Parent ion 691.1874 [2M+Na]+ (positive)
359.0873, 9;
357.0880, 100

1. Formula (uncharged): C16H18N2O4S
2. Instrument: Bruker timsTOF Pro 2
3. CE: 20 eV
4. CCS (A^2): 250.0
